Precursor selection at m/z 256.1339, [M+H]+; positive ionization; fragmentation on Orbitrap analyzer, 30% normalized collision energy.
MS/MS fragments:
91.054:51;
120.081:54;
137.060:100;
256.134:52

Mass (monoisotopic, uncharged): 255.1259. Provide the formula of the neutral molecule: C16H17NO2. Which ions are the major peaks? 137.060 C8H9O2+, 120.081 C8H10N+, 91.054 C7H7+. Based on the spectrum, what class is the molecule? Benzazepines. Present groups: phenol, secondary amine, benzene ring. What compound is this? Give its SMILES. c12cc(O)c(O)cc1C(c1ccccc1)CNCC2.
